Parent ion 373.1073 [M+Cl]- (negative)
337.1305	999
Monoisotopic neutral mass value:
338.1379
Elemental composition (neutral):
C18H18N4O3
Fragment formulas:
337.1305 C18H17N4O3-
Any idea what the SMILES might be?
Cc1nn(-c2ccccc2)c2ncc(NC(=O)C3(O)CCOC3)cc12
Instrument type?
Orbitrap ID-X
Energy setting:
NCE 15%
